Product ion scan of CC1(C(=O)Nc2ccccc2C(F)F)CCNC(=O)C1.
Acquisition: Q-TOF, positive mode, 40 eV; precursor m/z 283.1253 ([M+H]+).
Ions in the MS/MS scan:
69.034:109[C4H5O+] 83.050:551[C5H7O+] 96.082:36[C6H10N+] 112.077:999[C6H10NO+] 140.071:429[C7H10NO2+] 186.092:64 197.108:46[C13H13N2+] 215.119:35
CCS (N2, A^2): 159.4
